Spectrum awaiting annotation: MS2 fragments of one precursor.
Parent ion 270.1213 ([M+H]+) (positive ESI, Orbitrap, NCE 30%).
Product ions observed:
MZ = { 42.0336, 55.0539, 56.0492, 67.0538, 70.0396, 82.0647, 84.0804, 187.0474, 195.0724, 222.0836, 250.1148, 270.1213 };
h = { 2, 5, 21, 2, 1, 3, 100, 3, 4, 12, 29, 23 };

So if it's [M+H]+, the molecule itself is 270.1213 - 1.0073 = 269.1140 Da.
9 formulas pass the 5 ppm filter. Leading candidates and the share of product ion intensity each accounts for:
C13H14F3N3 +0.2 ppm, 100%
C11H11N9 +1.0 ppm, 75%
C8H20FN5S2 -1.5 ppm, 96%
C7H16FN5O5 +1.8 ppm, 100%
Parsimony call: C13H14F3N3 (+0.2 ppm, RDBE 7) beats C7H16FN5O5, which covers the fragments equally but needs more heteroatom kinds.
Fragment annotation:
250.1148 C13H14F2N3+, loss of hydrogen fluoride (FH)
222.0836 C11H10F2N3+, loss of C2H5F
84.0804 C5H10N+, loss of C8H5F3N2; tetrahydropyridinium (piperidine type)
56.0492 C3H6N+, loss of C10H9F3N2
55.0539 C4H7+, loss of C9H8F3N3
Annotation: FC(F)(F)c1nc2ccccc2n1C1CCNCC1, C13H14F3N3
